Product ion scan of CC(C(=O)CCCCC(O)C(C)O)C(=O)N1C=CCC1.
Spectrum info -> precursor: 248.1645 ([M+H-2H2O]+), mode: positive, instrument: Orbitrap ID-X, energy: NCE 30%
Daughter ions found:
# tall (30-100%)
123.0807 / 96.0446 / 95.0858 / 81.0700 / 70.0652
# medium (5-30%)
180.1031
